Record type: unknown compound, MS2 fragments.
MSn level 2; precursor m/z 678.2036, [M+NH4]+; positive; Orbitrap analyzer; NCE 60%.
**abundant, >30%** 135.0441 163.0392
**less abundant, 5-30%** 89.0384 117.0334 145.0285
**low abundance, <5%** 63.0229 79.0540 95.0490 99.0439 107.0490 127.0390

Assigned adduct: [M+NH4]+. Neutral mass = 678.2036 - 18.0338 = 660.1698 Da.
Candidates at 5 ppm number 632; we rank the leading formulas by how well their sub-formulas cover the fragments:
C24H32N6O14S +0.1 ppm, 100%
C41H25FN2O6 +0.2 ppm, 100%
C32H36O11S2 -0.2 ppm, 100%
C26H35F3O14S -0.3 ppm, 100%
C31H32O16 +1.1 ppm, 100%
Rather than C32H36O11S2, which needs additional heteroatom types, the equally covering C31H32O16 is selected (+1.1 ppm, RDBE 16).
Explained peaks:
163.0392 C9H7O3+, loss of C22H29NO13; caffeoyl acylium
145.0285 C9H5O2+, loss of C22H31NO14
135.0441 C8H7O2+, loss of C23H29NO14
117.0334 C8H5O+, loss of C23H31NO15
107.0490 C7H7O+, loss of C24H29NO15
89.0384 C7H5+, loss of C24H31NO16
Taken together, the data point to 4-O-(4-Carboxy-3-hydroxy-3-methylbutanoyl)-3,5-di-O-caffeoylquinic acid (C31H32O16; CC(O)(CC(=O)O)CC(=O)OC1C(OC(=O)C=Cc2ccc(O)c(O)c2)CC(O)(C(=O)O)CC1OC(=O)C=Cc1ccc(O)c(O)c1).
Which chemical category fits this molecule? Organic acids and derivatives > Carboxylic acids and derivatives > Pentacarboxylic acids and derivatives
